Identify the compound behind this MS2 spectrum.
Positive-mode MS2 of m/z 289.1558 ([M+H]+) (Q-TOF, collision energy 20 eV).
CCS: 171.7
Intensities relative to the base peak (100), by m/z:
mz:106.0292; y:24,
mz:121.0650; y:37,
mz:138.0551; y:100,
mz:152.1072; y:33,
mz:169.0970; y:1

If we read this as [M+H]+, the neutral should be 289.1558 - 1.0073 = 288.1485 Da.
My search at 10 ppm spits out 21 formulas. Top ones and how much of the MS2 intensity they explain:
C13H21FN2O4 0.0 ppm, 88%
C16H20N2O3 +3.9 ppm, 100%
C10H21N6O2P +7.5 ppm, 100%
C9H17FN8O2 +9.3 ppm, 100%
Tied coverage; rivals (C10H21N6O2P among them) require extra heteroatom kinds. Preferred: C16H20N2O3, +3.9 ppm, RDBE 8.
Top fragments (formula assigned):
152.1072 C9H14NO+, loss of C7H7NO2
138.0551 C7H8NO2+, loss of C9H13NO
121.0650 C8H9O+, loss of C8H12N2O2
106.0292 C6H4NO+, loss of C10H17NO2
So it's COC(=O)c1cc(CN(C)C(C)c2cccc(O)c2)c[nH]1, which fits C16H20N2O3.
Without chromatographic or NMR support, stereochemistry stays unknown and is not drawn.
